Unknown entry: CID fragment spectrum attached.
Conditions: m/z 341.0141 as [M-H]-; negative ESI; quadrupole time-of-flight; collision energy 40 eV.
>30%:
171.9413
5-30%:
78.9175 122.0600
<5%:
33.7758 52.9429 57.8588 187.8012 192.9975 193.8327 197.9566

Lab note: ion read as [M-H]-, so M = 341.0141 + 1.0073 = 342.0214 Da.
The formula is C13H15BrN2O4 (-0.4 ppm, RDBE 7).
Candidate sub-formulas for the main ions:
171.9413 C5H3BrNO-, loss of C8H11NO3
122.0600 C7H8NO-, loss of C6H6BrNO3
78.9175 Br-, loss of C13H14N2O4; bromide
Pretty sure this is 1-[3-(5-bromo-2-oxo-1,2-dihydropyridin-1-yl)propanoyl]pyrrolidine-2-carboxylic acid, C13H15BrN2O4, SMILES O=C(O)C1CCCN1C(=O)CCn1cc(Br)ccc1=O.
